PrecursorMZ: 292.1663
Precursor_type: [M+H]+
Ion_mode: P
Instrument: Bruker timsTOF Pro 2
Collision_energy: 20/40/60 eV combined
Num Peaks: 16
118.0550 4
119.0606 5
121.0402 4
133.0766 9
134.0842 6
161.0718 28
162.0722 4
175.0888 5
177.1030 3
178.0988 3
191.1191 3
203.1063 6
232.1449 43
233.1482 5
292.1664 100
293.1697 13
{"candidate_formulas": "C8H21N9OS (+0.2 ppm), C15H21N3O3 (+2.5 ppm), C9H22N7O2P (+6.1 ppm); 15 CHNOPSFCl formulas within 10 ppm", "formula": "C15H21N3O3", "fragments": "232.1449 C13H18N3O+, 175.0888 C10H11N2O+, 161.0718 C9H9N2O+, 134.0842 C8H10N2+, 133.0766 C8H9N2+, 121.0402 C6H5N2O+, 119.0606 C7H7N2+, 118.0550 C7H6N2+", "rdbe": "7", "groups": "ester, amide, methoxy, pyridine", "smiles": "C1(Nc2ccc(C(=O)NC(C)(CC)C(=O)OC)cn2)CC1"}
